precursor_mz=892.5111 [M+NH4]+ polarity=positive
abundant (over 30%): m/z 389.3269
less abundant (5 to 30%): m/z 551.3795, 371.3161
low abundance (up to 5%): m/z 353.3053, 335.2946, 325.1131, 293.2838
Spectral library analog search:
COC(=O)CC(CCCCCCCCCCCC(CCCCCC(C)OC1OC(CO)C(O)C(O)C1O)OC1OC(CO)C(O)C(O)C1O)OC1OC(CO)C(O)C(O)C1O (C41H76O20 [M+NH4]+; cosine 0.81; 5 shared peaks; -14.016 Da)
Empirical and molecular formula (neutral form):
C40H74O20
Calculated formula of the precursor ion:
C40H78NO20+
Proposed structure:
CC(CCCCCC(CCCCCCCCCCCC(CC(=O)O)OC1OC(CO)C(O)C(O)C1O)OC1OC(CO)C(O)C(O)C1O)OC1OC(CO)C(O)C(O)C1O
Known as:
3,15,21-tris[[(2R,3R,4S,5S,6R)-3,4,5-trihydroxy-6-(hydroxymethyl)oxan-2-yl]oxy]docosanoic acid
MS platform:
Orbitrap ID-X
Which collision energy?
NCE 15%
